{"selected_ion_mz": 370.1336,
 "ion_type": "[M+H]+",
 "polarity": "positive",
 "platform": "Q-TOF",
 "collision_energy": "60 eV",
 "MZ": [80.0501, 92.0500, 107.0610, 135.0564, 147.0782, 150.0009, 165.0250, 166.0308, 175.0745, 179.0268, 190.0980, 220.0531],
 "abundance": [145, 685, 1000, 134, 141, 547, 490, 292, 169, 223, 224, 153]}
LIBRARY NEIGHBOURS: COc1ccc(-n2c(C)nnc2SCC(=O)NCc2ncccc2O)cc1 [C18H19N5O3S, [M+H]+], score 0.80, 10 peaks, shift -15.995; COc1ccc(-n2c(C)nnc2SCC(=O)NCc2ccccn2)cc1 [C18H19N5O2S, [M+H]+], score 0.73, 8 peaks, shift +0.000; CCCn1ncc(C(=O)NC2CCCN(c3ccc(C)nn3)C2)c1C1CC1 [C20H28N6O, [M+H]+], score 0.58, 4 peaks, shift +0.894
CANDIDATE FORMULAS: C18H19N5O2S (+1.0 ppm), C8H23ClF2N7O3P (+1.8 ppm), C12H21ClF5N3O2 (+5.6 ppm), C12H23F4NO5S (+8.2 ppm), C15H29ClNO3PS (-8.4 ppm); 94 CHNOPSFCl formulas within 10 ppm
FORMULA: C18H19N5O2S
SMILES: COc1ccc(-n2c(C)nnc2SCC(=O)NCc2cccnc2)cc1
